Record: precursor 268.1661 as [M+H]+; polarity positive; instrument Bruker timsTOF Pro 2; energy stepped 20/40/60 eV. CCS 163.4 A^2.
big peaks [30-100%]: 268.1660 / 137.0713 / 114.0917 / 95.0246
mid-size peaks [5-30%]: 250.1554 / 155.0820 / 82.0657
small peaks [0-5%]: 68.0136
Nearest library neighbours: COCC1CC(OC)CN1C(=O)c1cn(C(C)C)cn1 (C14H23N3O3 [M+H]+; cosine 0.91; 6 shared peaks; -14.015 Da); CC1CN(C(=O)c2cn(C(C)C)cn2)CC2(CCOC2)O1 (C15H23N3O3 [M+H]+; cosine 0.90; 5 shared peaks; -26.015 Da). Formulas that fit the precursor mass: C13H21N3O3 (+2.0 ppm), C10H22FN3O4 (-2.3 ppm), C11H23F2N3S (+2.8 ppm), C7H22N7O2P (+5.9 ppm), C11H18FN7 (-7.3 ppm); 10 CHNOPSFCl formulas within 10 ppm. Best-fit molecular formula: C13H21N3O3. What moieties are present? amide, alcohol, methoxy, pyrrolidine, imidazole. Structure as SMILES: COC1CC(CO)N(C(=O)c2cn(C(C)C)cn2)C1.
